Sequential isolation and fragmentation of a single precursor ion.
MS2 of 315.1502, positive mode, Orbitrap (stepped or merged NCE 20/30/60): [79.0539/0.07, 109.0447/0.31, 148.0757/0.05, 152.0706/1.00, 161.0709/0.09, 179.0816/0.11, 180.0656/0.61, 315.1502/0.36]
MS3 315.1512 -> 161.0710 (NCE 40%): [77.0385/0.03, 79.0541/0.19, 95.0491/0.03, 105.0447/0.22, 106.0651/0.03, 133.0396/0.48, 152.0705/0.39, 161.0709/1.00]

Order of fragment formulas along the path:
C18H20FN2O2+ -(C9H11FO)-> C9H9N2O+
So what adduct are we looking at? [M+H]+. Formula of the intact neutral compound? C18H19FN2O2. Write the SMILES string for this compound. CC(Cc1ccccc1F)NC(=O)c1cc2c(cn1)OCCC2.
